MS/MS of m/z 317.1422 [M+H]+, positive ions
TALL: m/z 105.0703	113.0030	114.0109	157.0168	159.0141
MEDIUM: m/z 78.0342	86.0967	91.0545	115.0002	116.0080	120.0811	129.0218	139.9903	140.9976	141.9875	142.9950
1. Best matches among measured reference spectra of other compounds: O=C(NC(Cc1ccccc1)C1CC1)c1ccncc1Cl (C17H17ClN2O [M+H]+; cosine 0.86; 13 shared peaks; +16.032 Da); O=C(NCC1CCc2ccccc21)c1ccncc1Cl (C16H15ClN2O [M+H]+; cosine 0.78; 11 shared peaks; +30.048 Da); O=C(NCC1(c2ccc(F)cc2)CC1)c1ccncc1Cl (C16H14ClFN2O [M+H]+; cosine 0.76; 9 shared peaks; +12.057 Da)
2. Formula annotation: C18H21ClN2O
3. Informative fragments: 91.0545 = benzyl/tropylium
4. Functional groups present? amide, benzene ring, pyridine, aryl chloride
5. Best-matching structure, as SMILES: CC(C)(C)C(Cc1ccccc1)NC(=O)c1ccncc1Cl
6. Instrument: Bruker timsTOF Pro 2
7. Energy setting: 40 eV
8. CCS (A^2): 178.0
